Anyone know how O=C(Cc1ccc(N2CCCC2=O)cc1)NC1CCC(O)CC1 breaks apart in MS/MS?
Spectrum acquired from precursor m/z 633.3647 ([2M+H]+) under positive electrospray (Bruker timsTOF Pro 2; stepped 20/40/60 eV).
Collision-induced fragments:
mz,intensity
317.1863,100
299.1754,97
174.0918,38
219.1131,30
98.0970,27
202.0864,24
81.0700,5
CCS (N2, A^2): 257.8
